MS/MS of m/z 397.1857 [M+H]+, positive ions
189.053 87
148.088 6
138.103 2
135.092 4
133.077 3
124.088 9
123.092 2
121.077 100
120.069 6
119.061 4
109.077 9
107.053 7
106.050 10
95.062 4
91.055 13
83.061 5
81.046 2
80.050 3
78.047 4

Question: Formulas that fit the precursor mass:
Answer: C19H23F3N4O2 (+2.8 ppm), C16H27ClF6N2 (+4.4 ppm), C9H27F3N10S2 (-7.4 ppm), C25H21FN4 (+8.6 ppm); 104 CHNOPSFCl formulas within 10 ppm
Question: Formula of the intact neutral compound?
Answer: C19H23F3N4O2
Question: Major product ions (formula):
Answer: 189.053 C9H8F3O+, 135.092 C8H11N2+, 121.077 C7H9N2+, 120.069 C7H8N2+, 83.061 C4H7N2+
Question: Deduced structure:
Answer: CC(=O)NC1CN(Cc2cccc(OCC(F)(F)F)c2)CC1c1nccn1C
Question: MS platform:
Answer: Bruker timsTOF Pro 2
Question: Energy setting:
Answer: 60 eV
Question: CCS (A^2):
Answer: 189.8
